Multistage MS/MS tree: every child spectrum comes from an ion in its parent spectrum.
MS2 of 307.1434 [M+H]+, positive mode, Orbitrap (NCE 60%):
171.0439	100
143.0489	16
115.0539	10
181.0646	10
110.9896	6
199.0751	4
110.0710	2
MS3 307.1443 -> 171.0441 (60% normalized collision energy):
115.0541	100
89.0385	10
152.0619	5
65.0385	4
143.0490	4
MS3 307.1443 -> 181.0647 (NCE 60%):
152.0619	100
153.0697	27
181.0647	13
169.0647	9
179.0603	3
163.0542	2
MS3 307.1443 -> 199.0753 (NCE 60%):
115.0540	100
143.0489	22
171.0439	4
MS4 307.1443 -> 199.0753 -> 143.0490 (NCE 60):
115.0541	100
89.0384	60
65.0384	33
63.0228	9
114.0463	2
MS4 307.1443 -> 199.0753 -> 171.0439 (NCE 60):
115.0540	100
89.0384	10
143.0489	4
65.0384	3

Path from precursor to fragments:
C19H19N2O2+ -(C8H12N2)-> C11H7O2+
C19H19N2O2+ -(C6H10N2O)-> C13H9O+
C19H19N2O2+ -(C6H8N2)-> C13H11O2+ -(C3H4O)-> C10H7O+
C19H19N2O2+ -(C6H8N2)-> C13H11O2+ -(C2H4)-> C11H7O2+
Question: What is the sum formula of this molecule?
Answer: C19H18N2O2
Question: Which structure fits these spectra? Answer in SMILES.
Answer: CCOc1ccc2ccccc2c1C(=O)Nc1cc(C)ccn1
